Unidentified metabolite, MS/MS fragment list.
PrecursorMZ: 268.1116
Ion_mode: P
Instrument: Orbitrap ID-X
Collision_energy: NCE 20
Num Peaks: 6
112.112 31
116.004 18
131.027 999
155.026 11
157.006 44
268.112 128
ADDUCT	[M+H]+
NEUTRAL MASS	267.1041
PRECURSOR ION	C12H18N3O2S+
FRAGMENTS	157.006 C5H5N2O2S+, 131.027 C4H7N2OS+, 112.112 C7H14N+
FORMULA	C12H17N3O2S
RDBE	6
GROUPS	methoxy, urea, thiazole
SMILES	COc1cnc(NC(=O)NCC2CC=CCC2)s1
